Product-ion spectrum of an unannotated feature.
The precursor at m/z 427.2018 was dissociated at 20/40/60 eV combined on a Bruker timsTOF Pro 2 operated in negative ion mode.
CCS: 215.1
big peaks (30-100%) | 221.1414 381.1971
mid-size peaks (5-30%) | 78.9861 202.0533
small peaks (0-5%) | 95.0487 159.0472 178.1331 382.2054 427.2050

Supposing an [M+HCOO]- ion, M works out to 427.2018 - 44.9982 = 382.2036 Da.
Mass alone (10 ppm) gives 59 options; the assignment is C18H30N4O3S, error -0.7 ppm, RDBE 6.
The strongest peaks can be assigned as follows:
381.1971 C18H29N4O3S-, loss of formic acid from the adduct (CH2O2)
221.1414 C11H17N4O-, loss of C8H14O4S
202.0533 C8H12NO3S-, loss of C11H19N3O2
78.9861 CH3O2S-, loss of C18H28N4O3
Fragment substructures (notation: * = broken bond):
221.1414 *NC(=O)Nc1cc(C)n(C2CCCCC2)n1
202.0533 *C(=O)NC1CCCCC1S(C)(=O)=O
78.9861 *S(C)(=O)=O
Taken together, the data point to Cc1cc(NC(=O)NC2CCCCC2S(C)(=O)=O)nn1C1CCCCC1 (C18H30N4O3S).
